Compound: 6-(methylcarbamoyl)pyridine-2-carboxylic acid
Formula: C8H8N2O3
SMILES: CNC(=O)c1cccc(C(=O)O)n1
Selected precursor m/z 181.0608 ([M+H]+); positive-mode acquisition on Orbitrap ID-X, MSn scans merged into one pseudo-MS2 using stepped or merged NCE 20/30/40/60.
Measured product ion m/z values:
Dominant (> 30 %): 58.028 / 94.029 / 104.013 / 112.039 / 135.055 / 140.034 / 163.050 / 181.060 | Intermediate (5–30 %): 41.039 / 42.034 / 51.023 / 53.002 / 56.049 / 65.038 / 66.034 / 76.018 / 78.034 / 92.049 / 119.060 / 122.024
